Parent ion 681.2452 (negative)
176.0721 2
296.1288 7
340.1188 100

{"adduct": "[2M-H]-", "formula": "C19H19NO5", "groups": "carboxylic acid, amide, methoxy, benzene ring", "smiles": "C1(C(=O)NCc2ccc(OC)c(C(=O)O)c2)COc2ccccc2C1", "instrument": "Bruker timsTOF Pro 2", "collision_energy": "20 eV", "ccs": "253.8"}
